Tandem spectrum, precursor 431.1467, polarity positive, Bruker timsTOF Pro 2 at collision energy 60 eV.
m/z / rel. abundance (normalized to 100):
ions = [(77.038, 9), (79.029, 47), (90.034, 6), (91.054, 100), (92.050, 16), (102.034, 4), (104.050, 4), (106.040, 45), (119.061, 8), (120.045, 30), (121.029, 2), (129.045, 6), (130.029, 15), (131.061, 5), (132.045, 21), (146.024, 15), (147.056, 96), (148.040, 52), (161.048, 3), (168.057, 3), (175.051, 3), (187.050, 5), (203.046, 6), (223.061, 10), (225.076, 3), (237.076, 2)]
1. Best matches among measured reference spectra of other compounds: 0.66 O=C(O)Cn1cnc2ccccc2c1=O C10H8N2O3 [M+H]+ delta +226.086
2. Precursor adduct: [M+H]+
3. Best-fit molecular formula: C22H18N6O4
4. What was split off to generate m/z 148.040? C14H13N5O2
5. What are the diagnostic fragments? 91.054 = benzyl/tropylium; 77.038 = phenyl
6. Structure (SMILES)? c1(=O)onc(-c2ncccn2)n1CC(=O)Nc1ccccc1C(=O)NCc1ccccc1
